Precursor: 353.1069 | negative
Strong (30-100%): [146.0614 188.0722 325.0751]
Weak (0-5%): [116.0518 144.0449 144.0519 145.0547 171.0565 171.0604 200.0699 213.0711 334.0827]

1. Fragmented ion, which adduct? [M-H]-
2. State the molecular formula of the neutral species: C20H19ClN2O2
3. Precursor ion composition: C20H18ClN2O2-
4. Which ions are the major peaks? 325.0751 C18H14ClN2O2-, 146.0614 C9H8NO-
5. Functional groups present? amide, lactam, benzene ring, aryl chloride
6. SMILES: O=C1CCc2cc(C(=O)NC3(c4ccc(Cl)cc4)CCC3)ccc2N1
7. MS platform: Bruker timsTOF Pro 2
8. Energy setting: 40 eV
9. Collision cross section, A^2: 192.7
